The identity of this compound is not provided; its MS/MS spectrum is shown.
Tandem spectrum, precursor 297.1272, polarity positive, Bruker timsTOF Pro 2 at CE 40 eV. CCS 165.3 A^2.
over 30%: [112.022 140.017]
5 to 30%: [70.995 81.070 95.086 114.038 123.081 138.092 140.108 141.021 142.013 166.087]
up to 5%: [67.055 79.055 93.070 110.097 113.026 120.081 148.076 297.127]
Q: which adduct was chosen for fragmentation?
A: [M+H]+
Q: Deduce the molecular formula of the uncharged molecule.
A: C14H20N2O3S
Q: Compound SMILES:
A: Cc1nc(C)c(C(=O)N2CCCCC2CCC(=O)O)s1
